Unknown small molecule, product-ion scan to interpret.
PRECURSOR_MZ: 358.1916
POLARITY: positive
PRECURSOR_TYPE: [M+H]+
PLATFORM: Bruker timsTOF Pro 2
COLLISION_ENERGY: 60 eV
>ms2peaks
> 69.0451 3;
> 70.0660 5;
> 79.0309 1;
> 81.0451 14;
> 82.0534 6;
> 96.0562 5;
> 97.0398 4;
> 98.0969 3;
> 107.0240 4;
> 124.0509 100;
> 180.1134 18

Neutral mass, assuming [M+H]+: 358.1916 - 1.0073 = 357.1843 Da.
A 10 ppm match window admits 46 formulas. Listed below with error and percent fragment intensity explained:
C15H25ClFN7 -0.2 ppm, 100%
C23H23N3O +0.6 ppm, 100%
C15H27N5O3S +2.4 ppm, 100%
C16H20FN9 +4.9 ppm, 100%
C12H23N9O4 -8.3 ppm, 100%
Product-ion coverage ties C15H27N5O3S with C23H23N3O; formula assigned as C15H27N5O3S (+2.4 ppm, RDBE 5).
Explained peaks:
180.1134 C9H14N3O+, loss of C6H14N2O2S
124.0509 C5H6N3O+, loss of C10H22N2O2S
107.0240 C5H3N2O+, loss of C10H25N3O2S
97.0398 C4H5N2O+, loss of C11H23N3O2S
96.0562 C4H6N3+, loss of C11H22N2O3S
82.0534 C4H6N2+, loss of C11H22N3O3S
81.0451 C4H5N2+, loss of C11H23N3O3S
70.0660 C4H8N+, loss of C11H20N4O3S; pyrrolinium (proline/pyrrolidine immonium)
Rough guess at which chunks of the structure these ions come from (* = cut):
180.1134 *C(=O)Nc1cnn(CCCC)c1C
124.0509 *C(=O)Nc1cnn(*)c1C
96.0562 *Nc1cnn(*)c1C
82.0534 *c1cnn(*)c1C
What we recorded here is N-(1-butyl-5-methyl-1H-pyrazol-4-yl)-3-(ethylsulfamoyl)pyrrolidine-1-carboxamide, with formula C15H27N5O3S and SMILES CCCCn1ncc(NC(=O)N2CCC(S(=O)(=O)NCC)C2)c1C.
